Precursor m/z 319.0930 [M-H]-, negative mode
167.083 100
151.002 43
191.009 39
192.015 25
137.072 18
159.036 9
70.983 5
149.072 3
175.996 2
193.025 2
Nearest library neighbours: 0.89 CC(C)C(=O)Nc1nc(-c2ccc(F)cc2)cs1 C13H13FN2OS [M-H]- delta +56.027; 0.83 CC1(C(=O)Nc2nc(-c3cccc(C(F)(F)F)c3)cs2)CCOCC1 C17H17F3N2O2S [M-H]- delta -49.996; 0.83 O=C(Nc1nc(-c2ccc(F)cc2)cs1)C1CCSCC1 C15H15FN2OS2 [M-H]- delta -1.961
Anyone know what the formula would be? C16H17FN2O2S
Fragment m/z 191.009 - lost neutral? C7H12O2
Elucidated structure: O=C(CCC1CCCO1)Nc1nc(-c2cccc(F)c2)cs1
Instrument: Bruker timsTOF Pro 2
Collision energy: 60 eV
Collision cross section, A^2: 179.5
